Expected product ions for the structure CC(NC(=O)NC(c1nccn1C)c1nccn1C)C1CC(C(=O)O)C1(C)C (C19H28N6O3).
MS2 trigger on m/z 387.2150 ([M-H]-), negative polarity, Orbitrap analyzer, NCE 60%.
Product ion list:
41.9981 (2.7%)[CNO-]  71.0133 (9.3%)[C3H3O2-]  99.0446 (7.0%)[C5H7O2-]  170.1179 (100.0%)[C9H16NO2-]
